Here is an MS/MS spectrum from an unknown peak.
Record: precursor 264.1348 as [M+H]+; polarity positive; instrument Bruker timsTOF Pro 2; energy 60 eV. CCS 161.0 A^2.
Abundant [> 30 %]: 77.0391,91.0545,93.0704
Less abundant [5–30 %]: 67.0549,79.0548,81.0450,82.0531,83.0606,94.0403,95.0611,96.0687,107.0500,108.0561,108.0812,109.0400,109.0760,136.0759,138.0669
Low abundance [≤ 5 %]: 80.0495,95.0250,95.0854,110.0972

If [M+H]+ is correct, the neutral compound is 264.1348 - 1.0073 = 263.1275 Da.
Tolerance 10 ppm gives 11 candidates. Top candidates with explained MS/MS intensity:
C13H17N3O3 +2.0 ppm, 100%
C11H19F2N3S +2.8 ppm, 89%
C7H18N7O2P +5.9 ppm, 100%
C11H14FN7 -7.4 ppm, 92%
C13H17F4N -8.3 ppm, 63%
Coverage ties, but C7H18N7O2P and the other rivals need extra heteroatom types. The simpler C13H17N3O3 is right (+2.0 ppm; RDBE 7).
Given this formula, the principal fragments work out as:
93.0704 C7H9+, loss of C6H9N3O3
91.0545 C7H7+, loss of C6H11N3O3
83.0606 C4H7N2+, loss of C9H11NO3
81.0450 C4H5N2+, loss of C9H13NO3
77.0391 C6H5+, loss of C7H13N3O3
Assign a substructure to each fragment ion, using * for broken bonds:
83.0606 *c1cncn1C
81.0450 *c1cncn1C
We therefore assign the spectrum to Cn1cncc1C(=O)N1CCC2(C(=O)O)CCCC12, a compound of formula C13H17N3O3.
